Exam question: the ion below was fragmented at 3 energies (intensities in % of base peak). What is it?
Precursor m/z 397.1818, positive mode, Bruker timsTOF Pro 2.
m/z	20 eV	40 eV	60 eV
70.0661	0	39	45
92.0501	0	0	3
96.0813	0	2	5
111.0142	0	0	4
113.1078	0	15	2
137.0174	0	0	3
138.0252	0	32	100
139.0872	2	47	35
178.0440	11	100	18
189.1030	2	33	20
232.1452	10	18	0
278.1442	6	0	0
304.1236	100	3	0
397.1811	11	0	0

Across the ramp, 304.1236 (C14H18N5OS+) is the base peak at the low end and 138.0252 (C6H6N2S+) at the high end.
1. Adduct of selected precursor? [M+H]+
2. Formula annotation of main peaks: 304.1236 C14H18N5OS+; 232.1452 C13H18N3O+; 189.1030 C11H13N2O+; 178.0440 C8H8N3S+; 139.0872 C7H11N2O+; 138.0252 C6H6N2S+; 113.1078 C6H13N2+; 70.0661 C4H8N+
3. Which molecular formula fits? C20H24N6OS
4. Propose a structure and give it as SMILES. C1CC(NC(=O)Nc2ccccc2)CCN1Cc1nc(-c2cnn(C)c2)cs1
